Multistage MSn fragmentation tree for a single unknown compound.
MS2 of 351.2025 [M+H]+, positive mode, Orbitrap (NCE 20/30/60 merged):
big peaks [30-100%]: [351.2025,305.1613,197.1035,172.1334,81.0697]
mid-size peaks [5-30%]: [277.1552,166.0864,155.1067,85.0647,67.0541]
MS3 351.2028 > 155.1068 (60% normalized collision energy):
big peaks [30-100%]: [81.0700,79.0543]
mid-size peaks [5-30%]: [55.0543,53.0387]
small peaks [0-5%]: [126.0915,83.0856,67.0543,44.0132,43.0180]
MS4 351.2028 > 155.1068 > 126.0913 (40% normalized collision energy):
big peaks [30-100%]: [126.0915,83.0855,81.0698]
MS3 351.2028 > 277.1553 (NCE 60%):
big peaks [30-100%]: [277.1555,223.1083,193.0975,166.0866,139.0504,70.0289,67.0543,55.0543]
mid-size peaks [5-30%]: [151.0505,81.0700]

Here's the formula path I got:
C17H27N4O4+ -(C8H12N4O2)-> C9H15O2+
Assigned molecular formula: C17H26N4O4. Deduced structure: CCOC(=O)C1CCC(NC(=O)c2cn(C3CCOCC3)nn2)CC1.
